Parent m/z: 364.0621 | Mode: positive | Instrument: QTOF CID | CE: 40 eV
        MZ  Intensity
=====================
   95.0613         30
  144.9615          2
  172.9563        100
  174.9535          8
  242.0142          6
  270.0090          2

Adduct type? [M+H]+. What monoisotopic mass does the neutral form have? 363.0541. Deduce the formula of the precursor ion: C17H16Cl2N3O2+. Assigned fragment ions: 242.0142 C11H10Cl2NO+; 172.9563 C7H3Cl2O+; 95.0613 C5H7N2+. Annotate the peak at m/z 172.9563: C7H3Cl2O+. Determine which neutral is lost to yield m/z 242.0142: C6H6N2O. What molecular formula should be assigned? C17H15Cl2N3O2. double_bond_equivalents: 11. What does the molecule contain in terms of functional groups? amide; benzene ring; pyridine; pyrrolidine; aryl chloride. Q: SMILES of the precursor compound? O=C(Nc1ccncc1)C1CCCN1C(=O)c1cc(Cl)ccc1Cl.
